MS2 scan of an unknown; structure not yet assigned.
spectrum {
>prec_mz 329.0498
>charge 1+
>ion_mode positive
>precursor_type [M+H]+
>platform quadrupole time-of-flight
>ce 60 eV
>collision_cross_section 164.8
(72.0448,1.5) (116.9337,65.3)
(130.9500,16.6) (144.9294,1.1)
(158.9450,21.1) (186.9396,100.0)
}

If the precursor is [M+H]+, then M = 329.0498 - 1.0073 = 328.0425 Da.
Allowing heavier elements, C13H17BrN2O3 fits at +0.8 ppm (RDBE 6).
Breaking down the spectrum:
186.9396 C6H4BrO2+, loss of C7H14N2O
158.9450 C5H4BrO+, loss of C8H14N2O2
130.9500 C4H4Br+, loss of C9H14N2O3
116.9337 C3H2Br+, loss of C10H16N2O3
The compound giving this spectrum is 1-(5-bromo-2-methylfuran-3-carbonyl)-N,N-dimethylpyrrolidine-3-carboxamide, C13H17BrN2O3, SMILES Cc1oc(Br)cc1C(=O)N1CCC(C(=O)N(C)C)C1.
The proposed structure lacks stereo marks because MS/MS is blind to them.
